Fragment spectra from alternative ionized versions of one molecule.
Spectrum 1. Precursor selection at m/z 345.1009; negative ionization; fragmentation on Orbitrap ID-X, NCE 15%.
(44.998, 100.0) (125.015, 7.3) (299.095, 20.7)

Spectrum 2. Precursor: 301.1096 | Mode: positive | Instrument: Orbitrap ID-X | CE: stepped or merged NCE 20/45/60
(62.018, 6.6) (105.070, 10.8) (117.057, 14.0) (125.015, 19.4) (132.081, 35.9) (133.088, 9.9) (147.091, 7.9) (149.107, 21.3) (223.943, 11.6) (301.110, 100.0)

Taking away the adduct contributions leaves 300.1027 from 345.1009 as [M+HCOO]-; 300.1023 from 301.1096 as [M+H]+.
1. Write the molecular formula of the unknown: C17H17ClN2O
2. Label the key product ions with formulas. from the [M+HCOO]- precursor, 299.095 C17H16ClN2O-
3. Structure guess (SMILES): O=C(Cc1ccc(Cl)cc1)NCc1cncc(C2CC2)c1
